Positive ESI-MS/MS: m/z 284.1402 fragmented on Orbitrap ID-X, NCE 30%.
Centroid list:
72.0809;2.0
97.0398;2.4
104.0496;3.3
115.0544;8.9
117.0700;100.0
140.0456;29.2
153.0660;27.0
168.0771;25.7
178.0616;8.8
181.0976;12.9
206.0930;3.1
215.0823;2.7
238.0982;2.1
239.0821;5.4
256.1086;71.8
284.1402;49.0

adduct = [M+H]+
precursor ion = C16H18N3O2+
fragments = 256.1086 C14H14N3O2+; 140.0456 C5H6N3O2+; 117.0700 C9H9+
formula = C16H17N3O2
groups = ester; benzene ring; pyrimidine
smiles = C(C)OC(=O)c1cnc(NC2(c3ccccc3)CC2)nc1
